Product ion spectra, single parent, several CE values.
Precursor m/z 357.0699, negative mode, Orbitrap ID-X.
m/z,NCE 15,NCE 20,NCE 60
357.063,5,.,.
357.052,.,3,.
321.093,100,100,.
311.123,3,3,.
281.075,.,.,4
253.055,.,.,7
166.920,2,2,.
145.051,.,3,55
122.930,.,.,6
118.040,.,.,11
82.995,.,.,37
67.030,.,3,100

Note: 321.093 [C16H13N6S-] is the top peak at low CE, replaced by 67.030 [C3H3N2-] once the energy is high.
1. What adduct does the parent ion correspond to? [M+Cl]-
2. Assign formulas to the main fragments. 321.093 C16H13N6S-; 145.051 C7H5N4-; 82.995 C4H3S-; 67.030 C3H3N2-
3. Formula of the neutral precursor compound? C16H14N6S
4. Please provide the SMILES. c1cnc2ncnc(NCC(c3ccsc3)n3cccn3)c2c1
